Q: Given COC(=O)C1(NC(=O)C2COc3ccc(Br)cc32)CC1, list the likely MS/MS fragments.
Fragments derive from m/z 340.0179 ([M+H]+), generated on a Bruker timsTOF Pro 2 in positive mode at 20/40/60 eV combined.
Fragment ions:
Product m/z|norm. int. %|Ion
84.0450|5|C4H6NO+
89.0390|5|C7H5+
90.0466|7|C7H6+
116.0709|11|C5H10NO2+
118.0417|100|C8H6O+
126.0552|3|C6H8NO2+
168.9650|7|C7H6Br+
196.9600|42|C8H6BrO+
200.0711|3|C12H10NO2+
201.0786|4|C12H11NO2+
279.9970|34|C12H11BrNO2+
307.9919|28|C13H11BrNO3+
340.0188|3|C14H15BrNO4+
Ion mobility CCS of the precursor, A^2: 165.5
